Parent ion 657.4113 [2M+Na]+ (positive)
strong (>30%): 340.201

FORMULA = C18H27N3O2
INSTRUMENT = Bruker timsTOF Pro 2
COLLISION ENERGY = 40 eV
CCS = 248.4
